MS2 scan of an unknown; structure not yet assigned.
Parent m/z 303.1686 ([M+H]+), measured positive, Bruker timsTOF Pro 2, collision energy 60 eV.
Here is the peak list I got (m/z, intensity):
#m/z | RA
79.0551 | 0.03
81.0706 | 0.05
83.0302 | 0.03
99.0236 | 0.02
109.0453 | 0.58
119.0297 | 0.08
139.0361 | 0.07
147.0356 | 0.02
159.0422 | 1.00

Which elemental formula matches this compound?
C15H21F3N2O
Identify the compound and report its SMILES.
CC(C)CC(CN)C(=O)NCc1ccc(C(F)(F)F)cc1
